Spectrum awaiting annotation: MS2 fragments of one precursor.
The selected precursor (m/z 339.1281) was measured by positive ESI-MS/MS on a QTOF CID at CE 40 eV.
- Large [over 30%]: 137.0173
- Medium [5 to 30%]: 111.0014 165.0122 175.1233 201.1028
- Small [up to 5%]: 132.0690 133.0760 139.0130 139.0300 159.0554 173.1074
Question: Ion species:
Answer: [M+H]+
Question: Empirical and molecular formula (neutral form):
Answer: C18H18N4OS
Question: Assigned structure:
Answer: CCCn1ccc2cc(NC(=O)Cc3cn4ccsc4n3)ccc21
